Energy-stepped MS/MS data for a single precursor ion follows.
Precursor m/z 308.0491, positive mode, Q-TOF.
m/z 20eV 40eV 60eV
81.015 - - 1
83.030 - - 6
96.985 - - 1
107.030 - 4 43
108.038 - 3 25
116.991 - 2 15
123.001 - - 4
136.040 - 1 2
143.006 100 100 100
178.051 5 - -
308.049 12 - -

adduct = [M+H]+
fragments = 143.006 C7H5ClF+, 108.038 C7H5F+, 107.030 C7H4F+
formula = C15H11ClFNO3
smiles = O=C1COc2cccc(OCc3cccc(F)c3Cl)c2N1
